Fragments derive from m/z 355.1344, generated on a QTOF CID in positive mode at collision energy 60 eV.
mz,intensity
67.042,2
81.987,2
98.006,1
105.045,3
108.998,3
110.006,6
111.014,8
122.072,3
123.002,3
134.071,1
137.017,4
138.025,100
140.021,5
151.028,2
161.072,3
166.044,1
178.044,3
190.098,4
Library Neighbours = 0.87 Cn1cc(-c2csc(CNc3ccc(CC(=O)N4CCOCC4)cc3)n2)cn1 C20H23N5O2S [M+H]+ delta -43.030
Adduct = [M+H]+
Formula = C17H18N6OS
Fragments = 190.098 C10H12N3O+; 161.072 C9H9N2O+; 122.072 C6H8N3+
Smiles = c1nc(NCc2nc(-c3cnn(C)c3)cs2)ccc1N1CCCC1=O
